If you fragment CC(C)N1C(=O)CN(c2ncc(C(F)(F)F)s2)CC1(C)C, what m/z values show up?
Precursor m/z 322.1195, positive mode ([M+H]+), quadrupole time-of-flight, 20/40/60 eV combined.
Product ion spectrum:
m/z=82.066, I=6 (C5H8N+) / m/z=153.994, I=9 (C4H3F3NS+) / m/z=165.994, I=4 (C5H3F3NS+) /
m/z=169.005, I=5 (C4H4F3N2S+) / m/z=178.989, I=3 (C5H2F3N2S+) / m/z=181.006, I=5 (C5H4F3N2S+) /
m/z=194.025, I=12 / m/z=219.020, I=8 (C8H6F3N2S+) / m/z=223.052, I=17 (C8H10F3N2S+) /
m/z=235.052, I=100 (C9H10F3N2S+) / m/z=263.047, I=42 (C10H10F3N2OS+) / m/z=280.073, I=16 (C10H13F3N3OS+) /
m/z=322.120, I=56 (C13H19F3N3OS+)
CCS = 172.0
